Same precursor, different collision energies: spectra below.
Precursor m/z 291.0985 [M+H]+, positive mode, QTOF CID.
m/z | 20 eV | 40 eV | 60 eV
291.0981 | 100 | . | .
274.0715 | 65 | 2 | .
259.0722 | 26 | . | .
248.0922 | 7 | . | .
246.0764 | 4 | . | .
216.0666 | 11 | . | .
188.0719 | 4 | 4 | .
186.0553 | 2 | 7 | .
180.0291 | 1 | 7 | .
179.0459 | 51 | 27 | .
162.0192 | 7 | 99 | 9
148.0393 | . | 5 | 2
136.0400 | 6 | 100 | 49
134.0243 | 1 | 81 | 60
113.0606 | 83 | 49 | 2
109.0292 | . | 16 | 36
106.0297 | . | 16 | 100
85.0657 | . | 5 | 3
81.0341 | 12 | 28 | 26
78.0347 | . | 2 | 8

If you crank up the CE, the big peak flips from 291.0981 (C14H15N2O5+) to 106.0297 (C6H4NO+).
1. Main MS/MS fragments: 274.0715 C14H12NO5+, 259.0722 C13H11N2O4+, 216.0666 C12H10NO3+, 179.0459 C8H7N2O3+, 162.0192 C8H4NO3+, 136.0400 C7H6NO2+, 134.0243 C7H4NO2+, 113.0606 C6H9O2+
2. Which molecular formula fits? C14H14N2O5
3. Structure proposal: COC(=O)C1(COc2ccc3oc(C(N)=O)nc3c2)CC1
